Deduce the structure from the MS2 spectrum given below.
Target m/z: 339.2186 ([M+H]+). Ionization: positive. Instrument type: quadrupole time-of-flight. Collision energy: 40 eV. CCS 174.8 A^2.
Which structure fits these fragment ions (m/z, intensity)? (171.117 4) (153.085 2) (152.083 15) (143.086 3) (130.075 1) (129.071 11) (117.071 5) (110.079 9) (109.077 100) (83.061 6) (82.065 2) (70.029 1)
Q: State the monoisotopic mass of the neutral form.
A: 338.2107
Q: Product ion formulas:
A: 152.083 C7H10N3O+; 129.071 C10H9+; 109.077 C6H9N2+
Q: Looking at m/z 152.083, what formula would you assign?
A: C7H10N3O+
Q: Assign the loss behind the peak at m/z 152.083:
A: C13H17N
Q: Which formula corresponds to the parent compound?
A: C20H26N4O
Q: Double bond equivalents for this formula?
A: 10
Q: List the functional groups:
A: urea; benzene ring; pyrazole
Q: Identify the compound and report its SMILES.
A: C(NC(=O)NC(C)c1cnn(C)c1)C1CC12CCCc1ccccc12
